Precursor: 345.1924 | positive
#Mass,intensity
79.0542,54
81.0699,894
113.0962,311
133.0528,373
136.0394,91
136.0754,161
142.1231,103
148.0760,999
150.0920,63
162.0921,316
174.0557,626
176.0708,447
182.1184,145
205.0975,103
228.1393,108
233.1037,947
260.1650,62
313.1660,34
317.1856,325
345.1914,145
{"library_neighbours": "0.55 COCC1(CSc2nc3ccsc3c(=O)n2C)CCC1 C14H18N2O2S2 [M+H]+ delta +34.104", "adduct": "[M+H]+", "formula": "C18H24N4O3", "fragments": "233.1037 C11H13N4O2+, 133.0528 C6H5N4+, 81.0699 C6H9+", "smiles": "COc1ccc(-n2cc(C(=O)N(C)C3CCC(OC)CC3)nn2)cc1", "instrument": "Bruker timsTOF Pro 2", "collision_energy": "20 eV", "ccs": "183.5"}
